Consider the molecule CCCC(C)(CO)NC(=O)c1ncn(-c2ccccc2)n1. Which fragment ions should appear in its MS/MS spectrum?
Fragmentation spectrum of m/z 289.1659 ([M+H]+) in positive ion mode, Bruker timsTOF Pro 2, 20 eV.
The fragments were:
dominant, > 30 %: 172.0511 [C9H6N3O+] / 189.0783 [C9H9N4O+] | intermediate, 5–30 %: 190.0770 | minor, ≤ 5 %: 289.1670 [C15H21N4O2+]
CCS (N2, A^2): 172.9
